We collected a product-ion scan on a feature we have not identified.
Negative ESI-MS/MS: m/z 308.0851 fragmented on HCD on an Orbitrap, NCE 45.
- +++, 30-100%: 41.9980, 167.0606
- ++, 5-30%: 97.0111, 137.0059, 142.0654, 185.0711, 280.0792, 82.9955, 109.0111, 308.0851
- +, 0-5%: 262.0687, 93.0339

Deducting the [M-H]- adduct from the precursor gives 308.0851 + 1.0073 = 309.0924 Da.
Note: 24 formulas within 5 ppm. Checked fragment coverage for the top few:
C14H13F2N3O3 -0.4 ppm, 77%
C10H20N3O4PS +3.8 ppm, 90%
C17H15N3OS -3.9 ppm, 100%
Formula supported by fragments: C17H15N3OS, -3.9 ppm, RDBE 12.
Breaking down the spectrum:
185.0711 C11H9N2O-, loss of C6H5NS
167.0606 C11H7N2-, loss of C6H7NOS
142.0654 C10H8N-, loss of C7H6N2OS
109.0111 C6H5S-, loss of C11H9N3O
97.0111 C5H5S-, loss of C12H9N3O
82.9955 C4H3S-, loss of C13H11N3O
41.9980 CNO-, loss of C16H14N2S; cyanate
It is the C17H15N3OS compound drawn as Cc1ccsc1C=NNC(=O)c1ccc(-n2cccc2)cc1.
